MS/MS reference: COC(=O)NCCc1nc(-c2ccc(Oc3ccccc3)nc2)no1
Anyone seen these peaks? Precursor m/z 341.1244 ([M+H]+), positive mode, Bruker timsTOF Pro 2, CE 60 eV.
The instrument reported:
70.0287 = 7.5 C3H4NO+
77.0386 = 52.0 C6H5+
91.0290 = 9.5
115.0547 = 11.6
118.0404 = 11.5 C6H4N3+
119.0242 = 10.2
137.0347 = 16.9
140.0502 = 13.9 C10H6N+
143.0730 = 10.7 C10H9N+
167.0609 = 8.5
168.0683 = 15.2
169.0757 = 11.3
197.0719 = 100.0
212.0816 = 21.8 C12H10N3O+
213.0665 = 86.9
233.0671 = 8.9 C10H9N4O3+
Ion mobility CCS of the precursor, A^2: 183.8
